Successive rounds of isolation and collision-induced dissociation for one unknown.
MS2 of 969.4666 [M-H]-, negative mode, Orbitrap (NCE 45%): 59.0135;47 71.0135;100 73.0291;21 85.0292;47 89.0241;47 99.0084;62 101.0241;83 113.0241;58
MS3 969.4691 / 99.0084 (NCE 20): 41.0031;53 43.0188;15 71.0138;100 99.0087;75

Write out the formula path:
C48H73O20-, minus C44H70O17 gives C4H3O3-
Q: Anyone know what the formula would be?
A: C48H74O20
Q: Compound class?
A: Lipids and lipid-like molecules > Prenol lipids > Terpene glycosides
Q: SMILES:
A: CC1(C)CC2C3=CCC4C5(C)CCC(OC6OC(C(=O)O)C(O)C(O)C6OC6OC(CO)C(O)C(O)C6O)C(C)(C)C5CCC4(C)C3(C)C=CC2(C(=O)O)CC1OC1OC(CO)C(O)C(O)C1O
